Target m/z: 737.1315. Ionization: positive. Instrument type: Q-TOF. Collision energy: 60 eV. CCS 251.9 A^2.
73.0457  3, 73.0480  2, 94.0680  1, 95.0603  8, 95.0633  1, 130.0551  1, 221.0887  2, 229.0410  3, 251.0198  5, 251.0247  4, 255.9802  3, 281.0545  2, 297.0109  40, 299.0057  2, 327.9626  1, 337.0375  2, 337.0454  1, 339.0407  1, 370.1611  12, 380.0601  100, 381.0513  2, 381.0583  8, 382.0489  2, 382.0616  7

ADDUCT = [2M+Na]+
FORMULA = C13H13F2N5O3S
SMILES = O=C(CS(=O)(=O)Cc1nnnn1C1CC1)Nc1ccc(F)cc1F
